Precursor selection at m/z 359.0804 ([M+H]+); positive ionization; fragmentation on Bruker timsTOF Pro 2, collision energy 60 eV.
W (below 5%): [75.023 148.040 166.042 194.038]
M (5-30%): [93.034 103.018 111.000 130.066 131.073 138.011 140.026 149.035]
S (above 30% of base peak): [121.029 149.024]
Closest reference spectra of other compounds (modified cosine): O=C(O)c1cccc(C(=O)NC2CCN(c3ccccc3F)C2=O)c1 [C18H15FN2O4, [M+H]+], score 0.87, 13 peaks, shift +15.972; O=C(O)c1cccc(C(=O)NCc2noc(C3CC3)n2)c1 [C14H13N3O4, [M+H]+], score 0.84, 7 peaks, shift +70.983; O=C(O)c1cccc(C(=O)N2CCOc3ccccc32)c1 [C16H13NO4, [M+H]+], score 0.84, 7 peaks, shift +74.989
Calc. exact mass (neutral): 358.0720
Molecular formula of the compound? C18H15ClN2O4
Resolved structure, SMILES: O=C(O)c1cccc(C(=O)NC2CCN(c3cccc(Cl)c3)C2=O)c1
